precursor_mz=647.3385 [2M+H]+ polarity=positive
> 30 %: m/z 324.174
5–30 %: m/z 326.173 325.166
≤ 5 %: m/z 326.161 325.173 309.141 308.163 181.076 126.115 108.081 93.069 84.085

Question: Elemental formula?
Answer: C16H25N3O2S
Question: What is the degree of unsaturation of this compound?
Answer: 6
Question: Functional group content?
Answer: secondary amine; aniline nitrogen; sulfonamide; benzene ring; piperidine; pyrrolidine
Question: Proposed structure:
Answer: CN(C)c1cc(S(=O)(=O)N2CCCC3CNCC32)ccc1C
Question: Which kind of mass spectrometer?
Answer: Bruker timsTOF Pro 2
Question: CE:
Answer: 20/40/60 eV combined
Question: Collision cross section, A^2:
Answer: 262.1
